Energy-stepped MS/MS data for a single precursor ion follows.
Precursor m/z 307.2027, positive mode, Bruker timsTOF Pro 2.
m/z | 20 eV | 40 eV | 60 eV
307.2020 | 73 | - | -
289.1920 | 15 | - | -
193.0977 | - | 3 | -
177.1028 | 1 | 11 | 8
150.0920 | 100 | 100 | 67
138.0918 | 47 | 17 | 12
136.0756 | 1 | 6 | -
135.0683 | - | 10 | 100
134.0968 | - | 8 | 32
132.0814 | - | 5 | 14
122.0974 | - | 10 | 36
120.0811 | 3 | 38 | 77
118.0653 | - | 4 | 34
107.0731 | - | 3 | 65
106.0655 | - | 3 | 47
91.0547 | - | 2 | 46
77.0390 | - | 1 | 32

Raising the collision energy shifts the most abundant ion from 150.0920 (C9H12NO+) to 135.0683 (C8H9NO+).
ADDUCT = [M+H]+
FORMULA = C17H26N2O3
SMILES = COc1nc(C)cc(C)c1CNC(=O)CC1(O)CCCCC1
